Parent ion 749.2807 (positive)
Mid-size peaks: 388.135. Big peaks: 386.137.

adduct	[2M+Na]+
formula	C17H22ClN5O2
instrument	Bruker timsTOF Pro 2
collision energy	60 eV
ccs	268.2
